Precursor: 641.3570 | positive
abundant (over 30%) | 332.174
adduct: [2M+Na]+
neutral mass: 309.1841
formula: C19H23N3O
precursor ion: C38H46N6NaO2+
fragments: 332.174 C19H23N3NaO+
instrument: Bruker timsTOF Pro 2
collision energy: 40 eV
ccs: 269.5
